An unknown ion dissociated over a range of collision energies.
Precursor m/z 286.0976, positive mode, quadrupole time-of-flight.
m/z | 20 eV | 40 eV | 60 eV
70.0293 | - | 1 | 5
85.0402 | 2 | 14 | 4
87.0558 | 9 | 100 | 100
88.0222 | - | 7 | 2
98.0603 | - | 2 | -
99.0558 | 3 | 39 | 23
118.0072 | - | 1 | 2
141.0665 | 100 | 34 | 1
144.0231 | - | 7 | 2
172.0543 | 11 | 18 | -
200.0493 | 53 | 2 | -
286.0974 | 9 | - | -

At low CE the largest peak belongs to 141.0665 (C6H9N2O2+); by high CE, 87.0558 (C3H7N2O+) is largest.
Q: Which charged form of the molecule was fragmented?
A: [M+H]+
Q: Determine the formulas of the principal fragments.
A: 200.0493 C7H10N3O2S+, 172.0543 C6H10N3OS+, 141.0665 C6H9N2O2+, 99.0558 C4H7N2O+, 87.0558 C3H7N2O+, 85.0402 C3H5N2O+
Q: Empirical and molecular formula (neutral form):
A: C10H15N5O3S
Q: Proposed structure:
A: CCn1c(SC(C)C(=O)N2CCNC2=O)n[nH]c1=O
